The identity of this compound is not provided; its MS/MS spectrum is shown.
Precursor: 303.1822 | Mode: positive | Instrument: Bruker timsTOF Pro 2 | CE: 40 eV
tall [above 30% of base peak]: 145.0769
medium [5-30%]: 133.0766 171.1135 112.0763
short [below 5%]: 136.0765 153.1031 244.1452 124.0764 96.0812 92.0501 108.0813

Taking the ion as [M+H]+, the neutral mass is 303.1822 - 1.0073 = 302.1749 Da.
How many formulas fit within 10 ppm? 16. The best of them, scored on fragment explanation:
C9H22N10S -0.1 ppm, 33%
C16H22N4O2 +2.1 ppm, 100%
C9H19FN10O +7.2 ppm, 33%
C11H20F2N8 -9.8 ppm, 27%
Fragment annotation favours C16H22N4O2, with a +2.1 ppm error and RDBE of 8.
Sub-formulas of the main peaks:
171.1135 C8H15N2O2+, loss of C8H8N2
145.0769 C9H9N2+, loss of C7H14N2O2
136.0765 C8H10NO+, loss of C8H13N3O
133.0766 C8H9N2+, loss of C8H14N2O2
112.0763 C6H10NO+, loss of C10H13N3O
Here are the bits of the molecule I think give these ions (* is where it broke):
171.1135 *CN1CCCC(O)(CC(N)=O)C1
145.0769 *Cc1cnc2ccc(C)cn12
133.0766 *c1cnc2ccc(C)cn12
Solution: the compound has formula C16H22N4O2 and SMILES Cc1ccc2ncc(CN3CCCC(O)(CC(N)=O)C3)n2c1.
